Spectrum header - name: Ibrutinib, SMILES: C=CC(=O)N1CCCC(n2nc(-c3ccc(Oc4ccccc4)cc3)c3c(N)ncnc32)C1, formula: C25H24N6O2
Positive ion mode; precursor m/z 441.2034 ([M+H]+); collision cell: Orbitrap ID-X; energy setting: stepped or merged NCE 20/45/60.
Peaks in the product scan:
84.0802 1.00 = C5H10N+,
138.0907 0.67 = C8H12NO+,
441.2029 0.44 = C25H25N6O2+,
304.1189 0.35 = C17H14N5O+,
55.0175 0.10 = C3H3O+,
56.0491 0.06 = C3H6N+,
113.0703 0.03,
84.0439 0.02 = C4H6NO+,
210.0769 0.02 = C11H8N5+
